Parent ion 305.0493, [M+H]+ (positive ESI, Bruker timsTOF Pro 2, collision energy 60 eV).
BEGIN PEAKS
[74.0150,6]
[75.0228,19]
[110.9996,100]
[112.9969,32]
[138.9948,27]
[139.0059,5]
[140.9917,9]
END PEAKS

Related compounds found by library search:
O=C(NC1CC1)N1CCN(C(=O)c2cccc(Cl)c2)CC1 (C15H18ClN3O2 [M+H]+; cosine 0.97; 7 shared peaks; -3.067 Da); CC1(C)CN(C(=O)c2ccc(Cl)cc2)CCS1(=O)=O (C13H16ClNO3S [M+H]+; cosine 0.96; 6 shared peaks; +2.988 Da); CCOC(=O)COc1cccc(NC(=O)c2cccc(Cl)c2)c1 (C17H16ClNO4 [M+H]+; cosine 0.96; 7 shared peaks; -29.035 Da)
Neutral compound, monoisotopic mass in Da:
304.0415
Which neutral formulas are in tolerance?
C15H10ClFN2O2 (+1.8 ppm), C15H12O5S (+4.9 ppm), C12H14ClFN2O2S (-9.3 ppm), C8H15ClFN2O5P (+9.6 ppm); 70 CHNOPSFCl formulas within 10 ppm
What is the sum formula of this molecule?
C15H10ClFN2O2
Annotated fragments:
138.9948 C7H4ClO+, 110.9996 C6H4Cl+, 75.0228 C6H3+, 74.0150 C6H2+
Q: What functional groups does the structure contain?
amide, lactam, benzene ring, aryl fluoride, aryl chloride
Proposed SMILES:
O=C1CN(C(=O)c2ccc(Cl)cc2)c2cccc(F)c2N1
What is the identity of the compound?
4-(4-chlorobenzoyl)-8-fluoro-1,2,3,4-tetrahydroquinoxalin-2-one
